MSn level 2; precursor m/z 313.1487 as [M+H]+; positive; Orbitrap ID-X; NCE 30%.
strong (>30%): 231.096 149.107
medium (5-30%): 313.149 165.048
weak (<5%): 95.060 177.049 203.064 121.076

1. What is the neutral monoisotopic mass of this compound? 312.1409
2. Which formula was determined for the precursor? C17H21N4S+
3. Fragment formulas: 231.096 C13H15N2S+, 177.049 C9H9N2S+, 165.048 C8H9N2S+, 149.107 C9H13N2+, 95.060 C5H7N2+
4. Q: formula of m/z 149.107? C9H13N2+
5. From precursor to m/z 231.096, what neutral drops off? C4H6N2
6. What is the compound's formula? C17H20N4S
7. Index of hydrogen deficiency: 10
8. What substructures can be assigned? benzene ring, piperidine, pyrazole, thiazole
9. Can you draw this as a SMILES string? Cc1cccc2sc(N3CCCCC3c3cnn(C)c3)nc12
